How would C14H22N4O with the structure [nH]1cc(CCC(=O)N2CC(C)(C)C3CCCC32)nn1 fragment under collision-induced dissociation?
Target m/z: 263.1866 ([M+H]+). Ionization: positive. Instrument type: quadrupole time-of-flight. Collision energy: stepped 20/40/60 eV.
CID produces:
[263.187,100],[235.181,43],[140.144,40]
[124.051,28],[109.102,15],[81.070,14]
[96.045,8],[123.117,7],[166.123,5]
[79.055,5],[113.071,4],[125.071,4]
